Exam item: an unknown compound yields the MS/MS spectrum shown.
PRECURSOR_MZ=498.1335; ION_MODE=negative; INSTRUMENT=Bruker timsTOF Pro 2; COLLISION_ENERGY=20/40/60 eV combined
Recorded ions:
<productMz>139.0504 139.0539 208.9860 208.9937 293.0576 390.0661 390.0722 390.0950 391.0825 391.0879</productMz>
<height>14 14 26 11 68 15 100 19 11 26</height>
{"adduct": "[M-H]-", "neutral_mass": "499.1389", "formula": "C22H24F3N3O5S", "rdbe": "11", "smiles": "CC(NC(=O)OCc1ccccc1)C(=O)N1CCN(S(=O)(=O)c2cccc(C(F)(F)F)c2)CC1"}
